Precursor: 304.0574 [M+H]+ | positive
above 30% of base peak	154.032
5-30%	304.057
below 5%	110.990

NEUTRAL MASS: 303.0500
CANDIDATE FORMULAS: C8H12F3N3O4S (+0.2 ppm), C14H13N3OS2 (+0.4 ppm), C13H15ClFNO2S (+1.7 ppm), C11H14FN3O2S2 (-3.4 ppm); 26 CHNOPSFCl formulas within 5 ppm
FORMULA: C14H13N3OS2
PRECURSOR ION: C14H14N3OS2+
SMILES: O=C(NCCn1ccc(-c2cccs2)n1)c1cccs1
INSTRUMENT: Orbitrap ID-X
COLLISION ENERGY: NCE 20%
